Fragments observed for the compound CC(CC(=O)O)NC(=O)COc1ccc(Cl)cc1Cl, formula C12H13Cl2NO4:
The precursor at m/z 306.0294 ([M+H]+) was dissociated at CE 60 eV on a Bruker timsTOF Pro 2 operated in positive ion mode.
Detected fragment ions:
> 30 %: 144.961 [C6H3Cl2+] 111.000 [C6H4Cl+]. 5–30 %: 174.972 [C7H5Cl2O+] 146.977 [C6H5Cl2+] 139.006 112.009 [C6H5Cl+] 108.985 [C6H2Cl+].
